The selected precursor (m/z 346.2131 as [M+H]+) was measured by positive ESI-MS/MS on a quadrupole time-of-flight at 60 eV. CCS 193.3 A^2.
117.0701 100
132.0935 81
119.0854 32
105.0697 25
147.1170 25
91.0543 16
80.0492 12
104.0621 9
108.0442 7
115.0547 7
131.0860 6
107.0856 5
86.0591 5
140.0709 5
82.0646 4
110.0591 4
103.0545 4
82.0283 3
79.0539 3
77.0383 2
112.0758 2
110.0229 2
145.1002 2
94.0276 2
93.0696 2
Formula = C19H27N3O3
Name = 5-({[(4-tert-butylphenyl)methyl]amino}methyl)-1-(2-methoxyethyl)-1,2,3,4-tetrahydropyrimidine-2,4-dione
Smiles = COCCn1cc(CNCc2ccc(C(C)(C)C)cc2)c(=O)[nH]c1=O
